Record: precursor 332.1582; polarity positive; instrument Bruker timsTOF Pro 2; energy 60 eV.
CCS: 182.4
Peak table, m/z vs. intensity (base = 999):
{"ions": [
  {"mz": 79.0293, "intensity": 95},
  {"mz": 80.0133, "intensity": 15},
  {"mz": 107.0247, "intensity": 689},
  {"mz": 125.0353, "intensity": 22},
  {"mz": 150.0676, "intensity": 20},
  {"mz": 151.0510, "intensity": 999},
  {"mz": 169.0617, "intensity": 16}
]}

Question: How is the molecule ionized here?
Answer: [M+H]+
Question: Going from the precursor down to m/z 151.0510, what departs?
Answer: C8H14F3N
Question: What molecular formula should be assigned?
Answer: C15H20F3N3O2
Question: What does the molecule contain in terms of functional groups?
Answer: amide; imidazole; trifluoromethyl
Question: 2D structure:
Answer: O=C(NCC1CCCC(C(F)(F)F)C1)c1cn2c(n1)COCC2
